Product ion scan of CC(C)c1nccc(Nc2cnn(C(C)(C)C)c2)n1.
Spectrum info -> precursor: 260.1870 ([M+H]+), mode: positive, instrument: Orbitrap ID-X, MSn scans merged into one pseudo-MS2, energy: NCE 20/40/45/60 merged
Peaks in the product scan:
204.1244;1.00
135.0664;0.97
108.0555;0.27
188.0930;0.27
81.0446;0.15
189.1008;0.15
107.0603;0.15
260.1871;0.11
80.0494;0.08
118.0399;0.06
54.0338;0.06
53.0385;0.06
94.0399;0.04
70.0651;0.04
42.0338;0.03
134.0712;0.03
